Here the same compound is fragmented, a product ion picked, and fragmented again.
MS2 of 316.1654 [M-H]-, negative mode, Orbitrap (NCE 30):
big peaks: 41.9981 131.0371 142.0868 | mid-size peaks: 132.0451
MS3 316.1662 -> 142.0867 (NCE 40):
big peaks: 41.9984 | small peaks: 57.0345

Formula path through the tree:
C17H22N3O3- -(C10H10N2O)-> C7H12NO2-
Provide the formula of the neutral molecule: C17H23N3O3. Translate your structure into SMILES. c1ccc(-c2onc(C)c2NC(=O)NC(C)(C)C(C)(C)O)cc1.
